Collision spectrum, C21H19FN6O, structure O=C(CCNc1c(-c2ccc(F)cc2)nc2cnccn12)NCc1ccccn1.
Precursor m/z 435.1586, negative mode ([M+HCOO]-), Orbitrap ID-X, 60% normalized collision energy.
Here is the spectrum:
TALL (30-100%) at m/z 44.9977 149.0712.
MEDIUM (5-30%) at m/z 91.0546 92.0499 [C6H6N-] 131.0608 133.0400 155.0164.
SHORT (0-5%) at m/z 103.0295 106.0655 107.0608 [C6H7N2-] 227.0727 [C12H8FN4-].
